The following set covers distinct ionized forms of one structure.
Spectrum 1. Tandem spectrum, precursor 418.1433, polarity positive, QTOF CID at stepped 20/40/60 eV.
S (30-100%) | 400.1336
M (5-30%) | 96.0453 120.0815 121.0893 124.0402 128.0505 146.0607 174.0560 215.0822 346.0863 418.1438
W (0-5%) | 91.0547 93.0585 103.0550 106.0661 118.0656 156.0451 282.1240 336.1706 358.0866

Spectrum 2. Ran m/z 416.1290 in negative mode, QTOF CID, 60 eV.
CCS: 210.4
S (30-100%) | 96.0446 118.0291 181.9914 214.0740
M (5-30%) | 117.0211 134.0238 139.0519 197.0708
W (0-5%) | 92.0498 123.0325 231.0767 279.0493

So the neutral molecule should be 417.1360 from 418.1433 as [M+H]+; 417.1363 from 416.1290 as [M-H]-.
FORMULA	C20H23N3O5S
FRAGMENTS	from the [M+H]+ precursor, 400.1336 C20H22N3O4S+, 215.0822 C12H11N2O2+, 124.0402 C6H6NO2+, 121.0893 C8H11N+, 120.0815 C8H10N+
SMILES	Cc1nc(C)c(C(=O)Nc2cccc(S(=O)(=O)N3CC4CC5CC4C3C5O)c2)o1
